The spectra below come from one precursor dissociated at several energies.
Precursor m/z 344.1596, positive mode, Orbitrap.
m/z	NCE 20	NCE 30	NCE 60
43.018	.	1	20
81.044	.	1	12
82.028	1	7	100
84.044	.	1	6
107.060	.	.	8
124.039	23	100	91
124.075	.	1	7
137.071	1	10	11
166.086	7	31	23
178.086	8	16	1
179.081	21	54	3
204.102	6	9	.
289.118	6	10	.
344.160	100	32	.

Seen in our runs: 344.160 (C18H22N3O4+) tops the low-energy scan, 82.028 (C4H4NO+) tops the high-energy scan.
PRECURSOR_TYPE: [M+H]+
Which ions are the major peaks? 179.081 C9H11N2O2+, 178.086 C10H12NO2+, 166.086 C9H12NO2+, 137.071 C7H9N2O+, 124.039 C6H6NO2+, 82.028 C4H4NO+, 81.044 C4H5N2+, 43.018 C2H3O+
Which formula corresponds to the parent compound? C18H21N3O4
Proposed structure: Cc1noc(C)c1C(=O)N1CC(Oc2cc(C)n(C3CC3)c(=O)c2)C1
